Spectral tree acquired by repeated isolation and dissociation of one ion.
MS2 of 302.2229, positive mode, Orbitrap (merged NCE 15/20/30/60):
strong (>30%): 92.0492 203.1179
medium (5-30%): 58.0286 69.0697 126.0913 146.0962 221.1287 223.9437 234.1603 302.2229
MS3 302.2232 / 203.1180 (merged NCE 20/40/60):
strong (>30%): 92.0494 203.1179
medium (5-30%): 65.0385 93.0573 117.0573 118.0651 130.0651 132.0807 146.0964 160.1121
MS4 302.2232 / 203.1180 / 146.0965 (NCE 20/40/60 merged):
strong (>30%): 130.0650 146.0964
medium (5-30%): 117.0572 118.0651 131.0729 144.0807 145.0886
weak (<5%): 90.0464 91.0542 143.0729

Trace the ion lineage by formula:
C18H28N3O+, minus C6H13N gives C12H15N2O+, minus C2H3NO gives C10H12N+
{"adduct": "[M+H]+", "formula": "C18H27N3O", "smiles": "CN(C(=O)N1CCC(Cc2cccnc2)CC1)C1CCCC1"}
